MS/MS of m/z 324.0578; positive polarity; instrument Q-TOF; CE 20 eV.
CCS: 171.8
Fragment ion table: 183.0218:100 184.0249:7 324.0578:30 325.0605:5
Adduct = [M+H]+
Formula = C14H14ClN3O2S
Groups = thioether, benzene ring, pyrimidine, aryl chloride
Smiles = Cc1cc(N)nc(SCc2cc(Cl)c3c(c2)OCCO3)n1
